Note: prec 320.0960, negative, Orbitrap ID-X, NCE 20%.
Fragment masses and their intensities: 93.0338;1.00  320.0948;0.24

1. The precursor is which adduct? [M-H]-
2. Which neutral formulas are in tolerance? C11H17ClF5N3 (+0.5 ppm), C16H19NO4S (-0.6 ppm), C13H20FNO5S (-4.2 ppm), C8H19Cl2F2N7 (-4.5 ppm); 28 CHNOPSFCl formulas within 5 ppm
3. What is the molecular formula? C16H19NO4S
4. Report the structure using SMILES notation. COc1ccc(C)cc1NS(=O)(=O)CCOc1ccccc1
